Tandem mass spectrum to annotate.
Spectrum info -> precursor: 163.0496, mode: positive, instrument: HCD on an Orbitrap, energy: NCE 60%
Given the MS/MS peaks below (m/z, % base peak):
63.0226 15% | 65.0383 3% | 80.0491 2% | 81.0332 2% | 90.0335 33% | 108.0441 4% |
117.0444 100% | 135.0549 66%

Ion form [M+H]+; neutral M computed as 163.0496 - 1.0073 = 162.0423.
The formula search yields C8H6N2O2 as the only fit within 5 ppm (error -3.7 ppm; RDBE 7).
So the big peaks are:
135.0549 C7H7N2O+, loss of carbon monoxide (CO)
117.0444 C7H5N2+, loss of formic acid (or H2O + CO) (CH2O2)
Fragmentation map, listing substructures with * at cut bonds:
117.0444 *c1ccc2cc[nH]c2n1
Taken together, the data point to O=C(O)c1ccc2cc[nH]c2n1 (C8H6N2O2).
